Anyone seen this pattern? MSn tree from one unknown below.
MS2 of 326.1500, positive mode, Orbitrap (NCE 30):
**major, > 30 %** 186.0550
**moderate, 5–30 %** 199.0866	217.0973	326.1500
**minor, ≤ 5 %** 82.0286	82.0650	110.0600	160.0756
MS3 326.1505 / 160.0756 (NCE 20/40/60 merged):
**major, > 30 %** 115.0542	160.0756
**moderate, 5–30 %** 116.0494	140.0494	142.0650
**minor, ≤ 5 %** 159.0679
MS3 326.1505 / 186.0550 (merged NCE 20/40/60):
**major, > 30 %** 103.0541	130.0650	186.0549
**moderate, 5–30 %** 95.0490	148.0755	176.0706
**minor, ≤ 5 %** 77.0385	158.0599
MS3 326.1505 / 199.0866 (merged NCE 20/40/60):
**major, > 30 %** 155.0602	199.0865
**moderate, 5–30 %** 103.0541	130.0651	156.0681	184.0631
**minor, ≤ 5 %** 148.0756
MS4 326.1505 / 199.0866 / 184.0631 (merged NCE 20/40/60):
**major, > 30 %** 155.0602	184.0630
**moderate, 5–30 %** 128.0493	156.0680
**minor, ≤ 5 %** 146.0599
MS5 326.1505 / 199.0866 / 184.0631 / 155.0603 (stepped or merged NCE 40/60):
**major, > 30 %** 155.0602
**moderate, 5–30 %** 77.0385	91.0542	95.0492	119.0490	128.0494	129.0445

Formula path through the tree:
C18H20N3O3+, minus C8H10N2O2 gives C10H10NO+
C18H20N3O3+, minus C7H12N2O gives C11H8NO2+
C18H20N3O3+, minus C6H9NO2 gives C12H11N2O+, minus CH3 gives C11H8N2O+, minus CHO gives C10H7N2+
adduct	[M+H]+
formula	C18H19N3O3
smiles	CCc1nocc1CN(C)C(=O)c1ccc2c(C)cc(=O)[nH]c2c1
